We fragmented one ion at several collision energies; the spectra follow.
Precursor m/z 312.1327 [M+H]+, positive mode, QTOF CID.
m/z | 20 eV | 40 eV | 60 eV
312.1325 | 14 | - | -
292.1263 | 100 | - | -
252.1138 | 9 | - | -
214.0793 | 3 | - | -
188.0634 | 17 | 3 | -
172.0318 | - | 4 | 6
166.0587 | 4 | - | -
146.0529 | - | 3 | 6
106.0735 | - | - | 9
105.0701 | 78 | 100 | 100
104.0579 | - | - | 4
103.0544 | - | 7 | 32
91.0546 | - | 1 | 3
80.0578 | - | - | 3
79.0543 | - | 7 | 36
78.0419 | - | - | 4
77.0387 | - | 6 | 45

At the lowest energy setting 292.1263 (C15H16F2N3O+) is the base peak; at the highest, 105.0701 (C8H9+) is.
1. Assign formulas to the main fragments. 292.1263 C15H16F2N3O+; 188.0634 C7H8F2N3O+; 105.0701 C8H9+; 103.0544 C8H7+; 79.0543 C6H7+; 77.0387 C6H5+
2. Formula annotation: C15H16F3N3O
3. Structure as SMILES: CC(CC(=O)Nc1cn(C)nc1C(F)(F)F)c1ccccc1
